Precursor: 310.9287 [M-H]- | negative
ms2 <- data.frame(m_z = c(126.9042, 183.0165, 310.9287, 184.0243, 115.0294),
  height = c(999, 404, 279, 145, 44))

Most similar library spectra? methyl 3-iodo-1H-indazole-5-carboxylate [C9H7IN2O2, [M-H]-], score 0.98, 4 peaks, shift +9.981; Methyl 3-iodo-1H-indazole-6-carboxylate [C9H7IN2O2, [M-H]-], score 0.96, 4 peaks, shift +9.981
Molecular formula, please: C8H4F3IN2
Which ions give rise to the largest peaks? 184.0243 C8H3F3N2-; 183.0165 C8H2F3N2-; 126.9042 I-; 115.0294 C7H3N2-
Name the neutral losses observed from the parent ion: I (an iodine radical) to 184.0243; HI (hydrogen iodide) to 183.0165
Notable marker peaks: 126.9042 = iodide
Suggested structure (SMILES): FC(F)(F)c1ccc2c(I)[nH]nc2c1
Instrument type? Orbitrap ID-X
Collision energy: NCE 45
